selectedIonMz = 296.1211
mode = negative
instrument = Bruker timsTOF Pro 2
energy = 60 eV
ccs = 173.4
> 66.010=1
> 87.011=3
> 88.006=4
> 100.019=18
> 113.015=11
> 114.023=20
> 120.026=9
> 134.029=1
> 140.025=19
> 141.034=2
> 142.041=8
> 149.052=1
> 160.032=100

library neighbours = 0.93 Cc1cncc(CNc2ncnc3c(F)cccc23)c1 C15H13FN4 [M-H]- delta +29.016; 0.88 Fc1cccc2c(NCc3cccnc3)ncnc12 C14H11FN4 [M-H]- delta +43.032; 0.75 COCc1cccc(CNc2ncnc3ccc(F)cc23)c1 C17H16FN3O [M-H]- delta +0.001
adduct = [M-H]-
candidate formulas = C17H16FN3O (+2.1 ppm), C9H17F6N3O (+2.7 ppm), C17H19N3S (-5.4 ppm); 26 CHNOPSFCl formulas within 10 ppm
formula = C17H16FN3O
smiles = N(Cc1cccc(COC)c1)c1ncnc2c(F)cccc12
